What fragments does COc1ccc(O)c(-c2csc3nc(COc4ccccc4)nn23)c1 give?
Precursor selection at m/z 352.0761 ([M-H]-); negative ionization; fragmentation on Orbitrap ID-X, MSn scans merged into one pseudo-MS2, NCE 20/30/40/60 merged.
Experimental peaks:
strong (>30%): 93.034 [C6H5O-]
medium (5-30%): 57.975 65.039 [C5H5-] 337.051 352.074
weak (<5%): 259.041
